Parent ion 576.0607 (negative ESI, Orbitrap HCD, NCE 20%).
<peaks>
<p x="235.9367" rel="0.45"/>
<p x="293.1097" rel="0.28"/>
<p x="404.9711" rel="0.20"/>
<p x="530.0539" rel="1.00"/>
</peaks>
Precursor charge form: [M+HCOO]-. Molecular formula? C21H21F3IN3O2. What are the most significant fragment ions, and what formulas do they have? 530.0539 C21H20F3IN3O2-; 235.9367 C6H4FIN-. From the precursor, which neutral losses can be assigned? CH2O2 (formic acid from the adduct) to 530.0539. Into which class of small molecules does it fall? Benzene and substituted derivatives / Benzoic acids and derivatives. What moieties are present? amide, alcohol, secondary amine, aniline nitrogen, benzene ring, piperidine, aryl fluoride. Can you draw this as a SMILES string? O=C(c1ccc(F)c(F)c1Nc1ccc(I)cc1F)N1CC(O)(C2CCCCN2)C1. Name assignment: Cobimetinib.
